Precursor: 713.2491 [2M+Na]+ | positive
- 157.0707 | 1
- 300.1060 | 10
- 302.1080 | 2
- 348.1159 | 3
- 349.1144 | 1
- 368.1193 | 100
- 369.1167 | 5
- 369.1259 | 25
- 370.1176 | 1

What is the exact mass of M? 345.1289. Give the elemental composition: C18H17F2N3O2. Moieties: amide, benzene ring, pyridine, indole. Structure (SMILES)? CC(c1ccccn1)N(C)C(=O)c1cc2c(OC(F)F)cccc2[nH]1. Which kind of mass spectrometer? Bruker timsTOF Pro 2. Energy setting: stepped 20/40/60 eV. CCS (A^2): 252.8.
